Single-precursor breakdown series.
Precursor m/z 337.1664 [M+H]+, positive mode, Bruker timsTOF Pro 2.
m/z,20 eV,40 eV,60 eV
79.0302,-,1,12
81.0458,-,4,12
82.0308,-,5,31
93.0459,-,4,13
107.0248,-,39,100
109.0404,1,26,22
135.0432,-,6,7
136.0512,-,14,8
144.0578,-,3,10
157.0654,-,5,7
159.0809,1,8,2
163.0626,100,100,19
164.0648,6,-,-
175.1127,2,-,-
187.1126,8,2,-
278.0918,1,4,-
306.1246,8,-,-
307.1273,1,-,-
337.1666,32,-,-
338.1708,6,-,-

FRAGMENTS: 163.0626 C7H7N4O+, 136.0512 C6H6N3O+
FORMULA: C19H20N4O2
SMILES: CCOc1ccc(C2=CCN(c3ncnc4onc(C)c34)CC2)cc1
